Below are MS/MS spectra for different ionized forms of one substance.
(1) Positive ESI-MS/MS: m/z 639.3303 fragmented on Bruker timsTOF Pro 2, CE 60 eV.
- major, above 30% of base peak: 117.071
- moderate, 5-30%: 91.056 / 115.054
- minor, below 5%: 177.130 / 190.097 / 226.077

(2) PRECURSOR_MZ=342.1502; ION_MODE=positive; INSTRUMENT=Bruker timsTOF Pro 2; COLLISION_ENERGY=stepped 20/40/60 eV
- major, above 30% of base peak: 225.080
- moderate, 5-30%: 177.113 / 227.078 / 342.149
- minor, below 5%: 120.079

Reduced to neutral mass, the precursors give 319.1615 from 639.3303 as [2M+H]+; 319.1610 from 342.1502 as [M+Na]+.
{"formula": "C18H25NO2S", "fragments": "from the [2M+H]+ precursor, 117.071 C9H9+, 115.054 C9H7+, 91.056 C4H11S+", "smiles": "CC(C(=O)NC1CCCCC1)S(=O)CC=Cc1ccccc1"}
